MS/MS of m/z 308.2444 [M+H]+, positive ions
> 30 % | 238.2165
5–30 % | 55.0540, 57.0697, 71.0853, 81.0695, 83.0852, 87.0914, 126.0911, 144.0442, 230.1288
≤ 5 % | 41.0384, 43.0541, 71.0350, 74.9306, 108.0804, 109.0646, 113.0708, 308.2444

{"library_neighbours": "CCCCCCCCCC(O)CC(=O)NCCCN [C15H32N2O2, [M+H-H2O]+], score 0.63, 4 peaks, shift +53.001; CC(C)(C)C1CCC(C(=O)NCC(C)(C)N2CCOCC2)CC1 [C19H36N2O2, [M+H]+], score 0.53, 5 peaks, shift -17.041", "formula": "C16H29N5O", "fragments": "238.2165 C15H28NO+; 126.0911 C7H12NO+; 109.0646 C7H9O+; 83.0852 C6H11+; 81.0695 C6H9+; 71.0853 C5H11+; 57.0697 C4H9+; 55.0540 C4H7+", "rdbe": "5", "name": "N-(6-methylheptan-2-yl)-1-(1H-tetrazol-1-yl)cyclohexanecarboxamide", "smiles": "CC(C)CCCC(C)NC(=O)C1(n2cnnn2)CCCCC1", "instrument": "Orbitrap ID-X", "collision_energy": "NCE 15/20/60 merged"}
